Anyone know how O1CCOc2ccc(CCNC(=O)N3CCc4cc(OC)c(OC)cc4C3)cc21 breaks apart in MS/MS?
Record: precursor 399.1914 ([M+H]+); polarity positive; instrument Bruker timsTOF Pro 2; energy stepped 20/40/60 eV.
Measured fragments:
peakList <- data.frame(x = c(150.0682, 165.0917, 189.0791, 194.1184, 205.0744, 220.0977, 399.1921),
  I = c(15.8, 60.0, 19.3, 54.6, 24.2, 100.0, 51.3))
CCS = 195.4
